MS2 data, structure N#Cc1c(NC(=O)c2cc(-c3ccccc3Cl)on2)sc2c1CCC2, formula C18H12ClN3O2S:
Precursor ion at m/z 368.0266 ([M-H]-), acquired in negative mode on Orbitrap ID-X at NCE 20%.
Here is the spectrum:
| m/z | rel. int. |
|---|---|
| 163.087 | 12 |
| 178.006 | 31 |
| 187.033 | 25 |
| 191.082 | 23 |
| 368.026 | 100 |
